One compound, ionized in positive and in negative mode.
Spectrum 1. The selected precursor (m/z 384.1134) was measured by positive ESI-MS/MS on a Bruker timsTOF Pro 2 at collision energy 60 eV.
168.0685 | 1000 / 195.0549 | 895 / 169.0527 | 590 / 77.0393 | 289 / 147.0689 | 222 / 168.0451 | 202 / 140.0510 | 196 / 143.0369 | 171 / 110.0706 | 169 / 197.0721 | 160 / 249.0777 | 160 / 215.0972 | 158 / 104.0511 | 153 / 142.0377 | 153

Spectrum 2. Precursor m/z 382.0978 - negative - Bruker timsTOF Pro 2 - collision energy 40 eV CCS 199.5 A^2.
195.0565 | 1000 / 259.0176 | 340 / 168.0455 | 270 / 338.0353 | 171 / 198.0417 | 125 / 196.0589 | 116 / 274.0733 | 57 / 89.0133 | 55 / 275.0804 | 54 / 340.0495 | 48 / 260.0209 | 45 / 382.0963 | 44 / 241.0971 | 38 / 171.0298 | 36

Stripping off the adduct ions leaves 383.1061 from 384.1134 as [M+H]+, 383.1051 from 382.0978 as [M-H]-.
1. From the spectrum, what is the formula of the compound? C18H17N5O3S
2. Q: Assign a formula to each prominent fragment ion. from the [M+H]+ precursor, 197.0721 C12H9N2O+; 110.0706 C5H8N3+; 77.0393 C6H5+
3. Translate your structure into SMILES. CC(C)n1ccc(NS(=O)(=O)c2cnc3onc(-c4ccccc4)c3c2)n1
